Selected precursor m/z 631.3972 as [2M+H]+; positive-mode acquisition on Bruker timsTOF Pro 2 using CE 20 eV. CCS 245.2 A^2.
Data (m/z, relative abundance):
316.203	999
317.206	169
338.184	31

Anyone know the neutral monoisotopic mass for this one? 315.1947
Best-fit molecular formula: C18H25N3O2
Assign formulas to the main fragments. 316.203 C18H26N3O2+
